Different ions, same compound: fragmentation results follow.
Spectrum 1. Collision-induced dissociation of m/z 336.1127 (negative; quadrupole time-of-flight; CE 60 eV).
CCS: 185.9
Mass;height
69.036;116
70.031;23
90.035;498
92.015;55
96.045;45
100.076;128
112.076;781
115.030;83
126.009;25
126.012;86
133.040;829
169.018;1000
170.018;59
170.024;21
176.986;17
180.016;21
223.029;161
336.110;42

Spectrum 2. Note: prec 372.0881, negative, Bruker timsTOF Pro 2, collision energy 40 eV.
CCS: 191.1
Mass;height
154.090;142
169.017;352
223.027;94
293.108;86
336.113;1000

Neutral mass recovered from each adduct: 337.1200 from 336.1127 as [M-H]-; 337.1187 from 372.0881 as [M+Cl]-.
From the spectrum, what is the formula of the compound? C16H20ClN3O3
Fragment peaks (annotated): from the [M-H]- precursor, 169.018 C7H6ClN2O-; 133.040 C7H5N2O-; 112.076 C6H10NO-; 100.076 C5H10NO-; 90.035 C6H4N-
Predicted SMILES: CC(C)N1CC(C(=O)Nc2ccc(C(N)=O)c(Cl)c2)CCC1=O
